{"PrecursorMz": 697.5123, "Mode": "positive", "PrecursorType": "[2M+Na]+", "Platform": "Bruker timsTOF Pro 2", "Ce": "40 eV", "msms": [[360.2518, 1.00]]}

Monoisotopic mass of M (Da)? 337.2617
Formula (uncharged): C20H35NO3
Which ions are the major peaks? 360.2518 C20H35NNaO3+
